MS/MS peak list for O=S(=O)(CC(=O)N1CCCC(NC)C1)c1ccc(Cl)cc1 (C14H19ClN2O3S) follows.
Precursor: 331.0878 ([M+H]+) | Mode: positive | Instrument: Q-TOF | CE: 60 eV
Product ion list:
**mid-size peaks** 75.0236 82.0657 83.0732 110.0603 139.0064 174.9623
**big peaks** 84.0815 111.0002
CCS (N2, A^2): 170.8
